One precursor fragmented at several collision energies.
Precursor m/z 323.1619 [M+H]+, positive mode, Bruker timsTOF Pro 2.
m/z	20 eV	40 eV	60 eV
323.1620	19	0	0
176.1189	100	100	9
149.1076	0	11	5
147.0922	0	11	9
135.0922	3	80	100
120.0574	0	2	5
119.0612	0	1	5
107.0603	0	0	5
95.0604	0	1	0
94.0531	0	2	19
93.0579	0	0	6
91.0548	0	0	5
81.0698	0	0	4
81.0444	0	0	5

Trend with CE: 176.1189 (C10H14N3+) dominant early, 135.0922 (C8H11N2+) dominant late.
Question: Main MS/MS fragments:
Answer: 176.1189 C10H14N3+; 149.1076 C9H13N2+; 147.0922 C9H11N2+; 135.0922 C8H11N2+; 94.0531 C5H6N2+
Question: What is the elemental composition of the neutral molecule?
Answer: C17H18N6O
Question: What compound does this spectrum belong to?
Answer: 2-[5-({1-cyclopropyl-1H,4H,5H,6H,7H-imidazo[4,5-c]pyridin-5-yl}methyl)-1,2,4-oxadiazol-3-yl]pyridine
Question: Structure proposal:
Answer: c1ccc(-c2noc(CN3CCc4c(ncn4C4CC4)C3)n2)nc1
